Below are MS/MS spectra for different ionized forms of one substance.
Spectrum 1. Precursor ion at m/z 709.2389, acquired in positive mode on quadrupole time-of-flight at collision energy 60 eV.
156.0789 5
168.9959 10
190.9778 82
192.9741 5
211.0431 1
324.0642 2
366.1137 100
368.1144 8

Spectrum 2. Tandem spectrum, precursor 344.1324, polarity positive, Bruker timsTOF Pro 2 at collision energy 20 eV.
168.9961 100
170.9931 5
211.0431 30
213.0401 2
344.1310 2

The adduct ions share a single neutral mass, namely 343.1248 from 709.2389 as [2M+Na]+, 343.1251 from 344.1324 as [M+H]+.
Formula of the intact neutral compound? C19H21NO3S
Label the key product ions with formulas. from the [M+H]+ precursor, 211.0431 C10H11O3S+; 168.9961 C7H5O3S+
Please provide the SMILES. CC1CN(C(=O)c2ccccc2S(=O)(=O)C(C)C)c2ccccc21
